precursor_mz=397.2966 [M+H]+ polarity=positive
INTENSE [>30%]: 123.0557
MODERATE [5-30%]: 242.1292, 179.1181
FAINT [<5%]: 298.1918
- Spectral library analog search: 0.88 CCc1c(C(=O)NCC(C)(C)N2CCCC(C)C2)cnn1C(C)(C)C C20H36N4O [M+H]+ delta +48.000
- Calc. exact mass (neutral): 396.2889
- Formula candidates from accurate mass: C24H36N4O (+1.0 ppm), C23H41ClN2O (-3.6 ppm), C23H40O5 (+4.4 ppm), C21H42F2O2S (+5.0 ppm); 23 CHNOPSFCl formulas within 10 ppm
- Identify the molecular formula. C24H36N4O
- Deduce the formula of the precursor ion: C24H37N4O+
- Rings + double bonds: 9
- Deduced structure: Cc1nn(C(C)(C)C)c(C)c1C(=O)NCC(c1ccccc1)N1CCC(C)CC1
- Library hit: 1-tert-butyl-3,5-dimethyl-N-[2-(4-methylpiperidin-1-yl)-2-phenylethyl]-1H-pyrazole-4-carboxamide
- Instrument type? Bruker timsTOF Pro 2
- CE: 40 eV
- Collision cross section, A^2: 208.7
